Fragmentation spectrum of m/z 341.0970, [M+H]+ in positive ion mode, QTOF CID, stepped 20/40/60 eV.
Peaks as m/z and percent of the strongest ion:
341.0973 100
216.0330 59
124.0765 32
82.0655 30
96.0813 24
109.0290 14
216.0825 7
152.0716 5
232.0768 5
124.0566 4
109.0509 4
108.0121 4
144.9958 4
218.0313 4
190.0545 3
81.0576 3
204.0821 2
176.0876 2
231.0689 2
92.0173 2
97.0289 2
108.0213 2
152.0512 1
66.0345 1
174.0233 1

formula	C15H17FN2O4S
smiles	Cc1cc(NC(=O)c2cc(S(=O)(=O)N(C)C)oc2C)ccc1F
